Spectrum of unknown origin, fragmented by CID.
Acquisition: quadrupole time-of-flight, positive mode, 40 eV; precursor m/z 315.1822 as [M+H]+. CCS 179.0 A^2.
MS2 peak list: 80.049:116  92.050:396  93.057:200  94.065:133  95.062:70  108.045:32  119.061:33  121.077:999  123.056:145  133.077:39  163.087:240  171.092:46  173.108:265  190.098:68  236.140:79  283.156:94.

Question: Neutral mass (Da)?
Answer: 314.1743
Question: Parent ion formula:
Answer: C17H23N4O2+
Question: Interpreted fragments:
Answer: 173.108 C11H13N2+, 163.087 C9H11N2O+, 121.077 C7H9N2+, 93.057 C6H7N+, 92.050 C6H6N+
Question: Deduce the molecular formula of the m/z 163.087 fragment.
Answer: C9H11N2O+
Question: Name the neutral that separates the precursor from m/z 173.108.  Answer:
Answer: C6H10N2O2
Question: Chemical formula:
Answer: C17H22N4O2
Question: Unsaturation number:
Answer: 9
Question: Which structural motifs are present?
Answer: methoxy; tertiary amine; pyridine; piperidine
Question: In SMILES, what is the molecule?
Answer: COC1(c2nc(C3CC3)no2)CCN(Cc2ccccn2)CC1
